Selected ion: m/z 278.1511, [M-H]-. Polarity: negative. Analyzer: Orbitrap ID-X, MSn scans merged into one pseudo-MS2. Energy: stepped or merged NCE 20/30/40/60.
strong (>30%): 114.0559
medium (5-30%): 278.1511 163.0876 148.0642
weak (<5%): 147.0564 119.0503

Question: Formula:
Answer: C14H21N3O3
Question: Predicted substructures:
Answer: carboxylic acid; amide; pyrrolidine; pyrazole
Question: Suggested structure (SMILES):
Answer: Cc1nn(C)c(C)c1CCC(=O)N1CCCC1C(=O)O
